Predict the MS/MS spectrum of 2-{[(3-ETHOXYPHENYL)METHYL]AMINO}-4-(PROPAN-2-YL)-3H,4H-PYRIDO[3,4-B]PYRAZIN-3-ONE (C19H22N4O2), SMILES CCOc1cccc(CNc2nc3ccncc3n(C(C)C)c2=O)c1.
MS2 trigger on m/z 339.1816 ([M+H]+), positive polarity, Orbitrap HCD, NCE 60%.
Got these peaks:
135.080 [100] = C9H11O+ / 107.049 [27] = C7H7O+ / 79.054 [22] = C6H7+ / 91.054 [15] = C7H7+ / 297.135 [14] = C16H17N4O2+ / 105.069 [9] = C8H9+ / 136.050 [6] / 107.085 [4] = C8H11+ / 268.095 [3] = C14H12N4O2+ / 161.045 [3] = C7H5N4O+
